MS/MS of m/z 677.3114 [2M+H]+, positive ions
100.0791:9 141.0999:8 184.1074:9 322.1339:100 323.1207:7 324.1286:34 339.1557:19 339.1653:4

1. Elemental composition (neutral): C16H23ClN4O2
2. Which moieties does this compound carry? urea, benzene ring, piperidine, aryl chloride
3. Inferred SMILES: CC(NC(=O)N1CCCC(CNC(N)=O)C1)c1cccc(Cl)c1
4. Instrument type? Bruker timsTOF Pro 2
5. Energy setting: 40 eV
6. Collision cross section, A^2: 241.7
